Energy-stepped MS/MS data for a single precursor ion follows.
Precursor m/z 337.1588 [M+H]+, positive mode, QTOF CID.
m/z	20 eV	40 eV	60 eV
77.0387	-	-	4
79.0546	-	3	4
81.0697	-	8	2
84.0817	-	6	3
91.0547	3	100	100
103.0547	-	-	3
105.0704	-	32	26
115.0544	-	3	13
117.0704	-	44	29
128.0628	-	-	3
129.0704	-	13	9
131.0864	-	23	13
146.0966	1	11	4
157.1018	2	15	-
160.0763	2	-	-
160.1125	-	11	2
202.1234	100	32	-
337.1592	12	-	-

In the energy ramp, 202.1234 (C13H16NO+) starts as the base peak and 91.0547 (C7H7+) ends as it.
FRAGMENTS: 202.1234 C13H16NO+; 160.1125 C11H14N+; 157.1018 C12H13+; 146.0966 C10H12N+; 131.0864 C10H11+; 129.0704 C10H9+; 117.0704 C9H9+; 115.0544 C9H7+
FORMULA: C17H24N2O3S
SMILES: O=C(NC1CCS(=O)(=O)C1)N1CCCC(c2ccccc2)CC1
